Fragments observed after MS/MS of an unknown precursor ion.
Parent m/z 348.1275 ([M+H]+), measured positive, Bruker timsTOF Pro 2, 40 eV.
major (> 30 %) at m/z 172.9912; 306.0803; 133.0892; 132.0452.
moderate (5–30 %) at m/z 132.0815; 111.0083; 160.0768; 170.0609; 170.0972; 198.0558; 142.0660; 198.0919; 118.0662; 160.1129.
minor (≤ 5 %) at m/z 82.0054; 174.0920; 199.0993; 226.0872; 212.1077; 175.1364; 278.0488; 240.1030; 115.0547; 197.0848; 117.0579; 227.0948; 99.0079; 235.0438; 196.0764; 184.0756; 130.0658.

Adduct [M+H]+ -> M = 348.1275 - 1.0073 = 347.1202 Da
Formula: C18H21NO4S, +3.2 ppm, RDBE 9 (one of 71 candidates at 10 ppm).
Taking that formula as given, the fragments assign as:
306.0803 C15H16NO4S+, loss of propene (C3H6)
172.9912 C6H5O4S+, loss of C12H17N
133.0892 C9H11N+, loss of C9H11O4S
132.0815 C9H10N+, loss of C9H12O4S
132.0452 C8H6NO+, loss of C10H16O3S
Fragment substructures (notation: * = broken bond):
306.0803 *c1ccc2c(c1)CCCN2C(=O)c1ccc(S(C)(=O)=O)o1
172.9912 *C(=O)c1ccc(S(C)(=O)=O)o1
133.0892 *c1ccc2c(c1)CCCN2*
132.0815 *c1ccc2c(c1)CCCN2*
Match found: C18H21NO4S / CC(C)c1ccc2c(c1)CCCN2C(=O)c1ccc(S(C)(=O)=O)o1
